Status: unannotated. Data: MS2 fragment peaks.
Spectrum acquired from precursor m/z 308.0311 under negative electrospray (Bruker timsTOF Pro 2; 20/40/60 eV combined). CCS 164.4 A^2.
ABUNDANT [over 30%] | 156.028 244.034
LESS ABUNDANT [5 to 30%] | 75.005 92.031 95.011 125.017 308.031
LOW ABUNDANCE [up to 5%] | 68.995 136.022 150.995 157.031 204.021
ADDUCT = [M-H]-
PRECURSOR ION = C12H10ClF3NO3-
FRAGMENTS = 244.034 C11H9ClF2NO-, 156.028 C4H5F3NO2-, 95.011 C3H2F3-
FORMULA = C12H11ClF3NO3
GROUPS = carboxylic acid, amide, benzene ring, trifluoromethyl, aryl chloride
SMILES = O=C(O)CC(NC(=O)Cc1cccc(Cl)c1)C(F)(F)F
NAME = 3-[2-(3-chlorophenyl)acetamido]-4,4,4-trifluorobutanoic acid
